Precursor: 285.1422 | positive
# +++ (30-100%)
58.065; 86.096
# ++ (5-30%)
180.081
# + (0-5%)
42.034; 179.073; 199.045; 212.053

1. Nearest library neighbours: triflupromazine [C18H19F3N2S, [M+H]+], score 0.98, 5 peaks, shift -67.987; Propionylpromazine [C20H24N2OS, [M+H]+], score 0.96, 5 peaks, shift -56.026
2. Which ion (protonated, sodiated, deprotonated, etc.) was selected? [M+H]+
3. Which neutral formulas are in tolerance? C11H19F3N2O3 (+0.5 ppm), C17H20N2S (+0.7 ppm), C16H22ClFO (+2.1 ppm), C9H24N4O2S2 (+3.0 ppm), C14H21FN2OS (-3.3 ppm); 11 CHNOPSFCl formulas within 5 ppm
4. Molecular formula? C17H20N2S
5. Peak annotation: 212.053 C13H10NS+; 180.081 C13H10N+; 86.096 C5H12N+; 58.065 C3H8N+
6. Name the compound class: Phenothiazines
7. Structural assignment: CN(C)CCCN1c2ccccc2Sc2ccccc21
8. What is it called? promazine
9. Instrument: Orbitrap ID-X
10. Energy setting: NCE 60
